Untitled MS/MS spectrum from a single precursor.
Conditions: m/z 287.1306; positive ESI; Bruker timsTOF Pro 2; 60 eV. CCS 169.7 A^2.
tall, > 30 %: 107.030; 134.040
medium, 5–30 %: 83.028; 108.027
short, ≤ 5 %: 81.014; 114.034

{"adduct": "[M+H]+", "formula": "C15H15FN4O", "smiles": "Cc1noc(C2CCN(Cc3cc(C#N)ccc3F)C2)n1"}
